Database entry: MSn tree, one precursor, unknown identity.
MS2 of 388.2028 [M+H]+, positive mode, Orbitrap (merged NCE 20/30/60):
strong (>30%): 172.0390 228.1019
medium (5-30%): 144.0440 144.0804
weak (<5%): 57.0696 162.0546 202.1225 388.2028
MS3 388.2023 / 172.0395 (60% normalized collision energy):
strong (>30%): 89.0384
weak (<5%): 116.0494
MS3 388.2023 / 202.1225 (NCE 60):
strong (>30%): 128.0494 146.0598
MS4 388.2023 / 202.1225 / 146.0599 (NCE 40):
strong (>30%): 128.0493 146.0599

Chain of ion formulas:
C24H26N3O2+, minus C14H20N2 gives C10H6NO2+
C24H26N3O2+, minus C11H10N2O gives C13H16NO+, minus C4H8 gives C9H8NO+
Identify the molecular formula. C24H25N3O2
State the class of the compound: Isoquinolones and derivatives
Annotated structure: CC(C)Cn1cc(C(=O)NCCc2c[nH]c3ccccc23)c2ccccc2c1=O
